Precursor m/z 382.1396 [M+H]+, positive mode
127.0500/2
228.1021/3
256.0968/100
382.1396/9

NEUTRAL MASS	381.1325
FORMULA	C20H19N3O5
FRAGMENTS	256.0968 C15H14NO3+
SMILES	COc1cncc(OC2CCCN(C(=O)c3cc(=O)c4ccccc4o3)C2)n1
INSTRUMENT	Orbitrap ID-X
COLLISION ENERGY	20% (normalized)
